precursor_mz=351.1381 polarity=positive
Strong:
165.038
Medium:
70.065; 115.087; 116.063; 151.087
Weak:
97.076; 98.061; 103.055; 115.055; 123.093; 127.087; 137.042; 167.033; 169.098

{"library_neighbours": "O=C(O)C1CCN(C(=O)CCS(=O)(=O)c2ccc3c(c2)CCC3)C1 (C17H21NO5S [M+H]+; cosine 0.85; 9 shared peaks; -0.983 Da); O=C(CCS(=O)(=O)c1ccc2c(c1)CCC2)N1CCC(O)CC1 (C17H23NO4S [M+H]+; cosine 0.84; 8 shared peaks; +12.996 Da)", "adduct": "[M+H]+", "neutral_mass": "350.1300", "candidate_formulas": "C17H20ClFN4O (-0.4 ppm), C17H22N2O4S (+2.3 ppm), C13H21F2N4O3P (-3.2 ppm), C17H22F4OS (-5.5 ppm), C19H20F2O4 (-6.1 ppm); 82 CHNOPSFCl formulas within 10 ppm", "formula": "C17H22N2O4S", "rdbe": "8", "smiles": "O=C(CCS(=O)(=O)c1ccc2c(c1)CCC2)NC1CCCNC1=O", "instrument": "Bruker timsTOF Pro 2", "collision_energy": "40 eV", "ccs": "183.6"}
